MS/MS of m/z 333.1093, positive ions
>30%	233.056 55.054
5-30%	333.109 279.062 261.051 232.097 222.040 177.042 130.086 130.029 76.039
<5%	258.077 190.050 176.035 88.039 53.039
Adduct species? [M+H]+
MolecularFormula: C16H16N2O6
Fragmentation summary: 279.062 C12H11N2O6+; 233.056 C11H9N2O4+; 55.054 C4H7+
Groups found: carboxylic acid; amide; benzene ring; pyridine
Best-matching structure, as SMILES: O=C(O)CNC(=O)c1c(O)c2ccccc2n(OCC2CC2)c1=O
Annotated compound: Desidustat
MS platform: Orbitrap ID-X
Energy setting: merged NCE 15/20/60
